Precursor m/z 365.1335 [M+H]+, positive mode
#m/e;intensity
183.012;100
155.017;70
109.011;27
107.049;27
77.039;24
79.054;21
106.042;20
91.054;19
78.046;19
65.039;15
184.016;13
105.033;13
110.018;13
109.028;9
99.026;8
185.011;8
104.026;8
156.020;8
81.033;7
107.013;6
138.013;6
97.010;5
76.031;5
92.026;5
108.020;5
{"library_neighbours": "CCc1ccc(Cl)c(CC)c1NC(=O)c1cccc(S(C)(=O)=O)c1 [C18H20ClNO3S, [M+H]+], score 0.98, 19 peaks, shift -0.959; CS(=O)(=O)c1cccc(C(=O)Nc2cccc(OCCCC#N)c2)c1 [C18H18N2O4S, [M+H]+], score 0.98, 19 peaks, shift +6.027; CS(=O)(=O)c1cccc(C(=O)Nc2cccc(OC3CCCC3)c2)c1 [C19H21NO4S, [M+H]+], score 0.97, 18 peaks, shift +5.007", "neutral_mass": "364.1257", "formula": "C18H21FN2O3S", "fragments": "183.012 C8H7O3S+, 155.017 C7H7O2S+, 109.011 C6H5S+, 107.049 C7H7O+, 77.039 C6H5+", "diagnostic_ions": "105.033 = benzoyl, 91.054 = benzyl/tropylium, 77.039 = phenyl", "rdbe": "9", "smiles": "CN(C)C(CNC(=O)c1cccc(S(C)(=O)=O)c1)c1cccc(F)c1", "name": "N-[2-(dimethylamino)-2-(3-fluorophenyl)ethyl]-3-methanesulfonylbenzamide", "instrument": "Bruker timsTOF Pro 2", "collision_energy": "60 eV", "ccs": "192.7"}
